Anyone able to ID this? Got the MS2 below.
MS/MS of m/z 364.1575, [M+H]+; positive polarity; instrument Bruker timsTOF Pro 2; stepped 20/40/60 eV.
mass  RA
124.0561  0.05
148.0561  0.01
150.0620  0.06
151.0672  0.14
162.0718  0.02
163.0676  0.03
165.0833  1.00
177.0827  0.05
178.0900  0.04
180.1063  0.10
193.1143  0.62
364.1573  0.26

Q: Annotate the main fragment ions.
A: 193.1143 C11H14FN2+; 180.1063 C10H13FN2+; 178.0900 C10H11FN2+; 177.0827 C10H10FN2+; 165.0833 C9H10FN2+; 163.0676 C9H8FN2+; 151.0672 C8H8FN2+; 124.0561 C7H7FN+
Q: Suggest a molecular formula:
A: C20H18FN5O
Q: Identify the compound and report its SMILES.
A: CN1CCCN(Cc2nnc(-c3ccc(C#N)cc3)o2)c2cc(F)ccc21
